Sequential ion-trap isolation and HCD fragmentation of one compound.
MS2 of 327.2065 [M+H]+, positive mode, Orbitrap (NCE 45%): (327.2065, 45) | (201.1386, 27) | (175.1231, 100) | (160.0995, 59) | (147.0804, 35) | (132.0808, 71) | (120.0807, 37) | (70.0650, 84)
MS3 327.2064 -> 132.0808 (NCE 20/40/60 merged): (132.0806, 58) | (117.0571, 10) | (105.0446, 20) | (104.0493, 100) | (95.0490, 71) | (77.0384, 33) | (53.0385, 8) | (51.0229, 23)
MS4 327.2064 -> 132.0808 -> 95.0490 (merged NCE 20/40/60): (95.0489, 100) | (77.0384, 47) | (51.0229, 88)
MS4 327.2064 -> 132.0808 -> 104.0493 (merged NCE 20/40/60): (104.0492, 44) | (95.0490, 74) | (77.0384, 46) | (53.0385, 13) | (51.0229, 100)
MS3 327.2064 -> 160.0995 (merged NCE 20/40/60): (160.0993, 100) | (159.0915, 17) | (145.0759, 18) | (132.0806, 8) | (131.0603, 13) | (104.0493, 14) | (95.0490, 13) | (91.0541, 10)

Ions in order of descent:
C20H27N2O2+ -(C11H17NO2)-> C9H10N+ -(C2H4)-> C7H6N+
C20H27N2O2+ -(C10H15O2)-> C10H12N2+
formula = C20H26N2O2
smiles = Cc1ccc(OCC(O)CN2CCN(c3ccccc3)CC2)cc1
